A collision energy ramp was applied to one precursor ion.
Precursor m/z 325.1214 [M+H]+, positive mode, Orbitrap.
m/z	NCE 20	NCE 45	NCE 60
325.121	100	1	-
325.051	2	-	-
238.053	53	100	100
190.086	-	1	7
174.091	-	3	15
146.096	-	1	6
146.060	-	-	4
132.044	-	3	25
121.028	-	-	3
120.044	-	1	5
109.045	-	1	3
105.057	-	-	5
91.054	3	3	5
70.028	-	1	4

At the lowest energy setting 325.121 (C15H21N2O4S+) is the base peak; at the highest, 238.053 (C11H12NO3S+) is.
Q: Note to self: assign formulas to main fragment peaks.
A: 238.053 C11H12NO3S+; 174.091 C11H12NO+; 132.044 C8H6NO+
Q: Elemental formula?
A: C15H20N2O4S
Q: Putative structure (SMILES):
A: C1CCN(c2ccc(C(=O)N3CCOCC3)cc2)S(=O)(=O)C1
